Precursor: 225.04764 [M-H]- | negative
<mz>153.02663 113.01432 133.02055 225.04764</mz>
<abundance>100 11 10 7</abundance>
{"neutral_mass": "226.0554", "formula": "C10H8F2N2O2", "fragments": "153.02663 C7H3F2N2-; 133.02055 C7H2FN2-; 113.01432 C7HN2-", "smiles": "O=C(O)CCn1cnc2cc(F)c(F)cc21", "instrument": "Orbitrap ID-X", "collision_energy": "NCE 15/20/60 merged"}
